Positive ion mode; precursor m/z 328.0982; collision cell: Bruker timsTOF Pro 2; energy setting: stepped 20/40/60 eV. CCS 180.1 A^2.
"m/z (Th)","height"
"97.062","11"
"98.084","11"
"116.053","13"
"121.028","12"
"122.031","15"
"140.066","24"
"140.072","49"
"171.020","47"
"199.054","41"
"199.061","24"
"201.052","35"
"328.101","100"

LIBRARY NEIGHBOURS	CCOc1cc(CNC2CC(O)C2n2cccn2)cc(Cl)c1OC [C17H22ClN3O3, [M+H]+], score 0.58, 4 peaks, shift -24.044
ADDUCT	[M+Na]+
CANDIDATE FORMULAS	C16H19NO3S (+1.4 ppm), C13H18ClF2N3O (-5.5 ppm), C10H22Cl2FN3O2 (+5.5 ppm), C15H22Cl2FN (-7.7 ppm); 38 CHNOPSFCl formulas within 10 ppm
FORMULA	C16H19NO3S
GROUPS	carboxylic acid; amide; thioether; benzene ring
SMILES	O=C(O)C1CCC(NC(=O)C2CSc3ccccc32)CC1
NAME	4-(2,3-dihydro-1-benzothiophene-3-amido)cyclohexane-1-carboxylic acid
